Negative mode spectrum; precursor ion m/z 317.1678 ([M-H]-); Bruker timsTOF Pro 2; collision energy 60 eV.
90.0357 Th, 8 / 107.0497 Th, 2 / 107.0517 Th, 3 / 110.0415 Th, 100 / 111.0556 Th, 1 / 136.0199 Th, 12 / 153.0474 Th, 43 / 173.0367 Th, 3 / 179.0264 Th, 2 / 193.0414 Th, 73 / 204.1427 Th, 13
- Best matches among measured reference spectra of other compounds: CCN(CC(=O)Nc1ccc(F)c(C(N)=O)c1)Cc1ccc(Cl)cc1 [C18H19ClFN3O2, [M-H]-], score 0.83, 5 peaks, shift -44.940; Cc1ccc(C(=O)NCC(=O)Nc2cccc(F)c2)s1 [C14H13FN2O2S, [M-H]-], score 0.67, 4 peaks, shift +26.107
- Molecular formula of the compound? C18H23FN2O2
- Which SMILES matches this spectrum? NC(=O)c1cc(NC(=O)CC(C2CCC2)C2CCC2)ccc1F
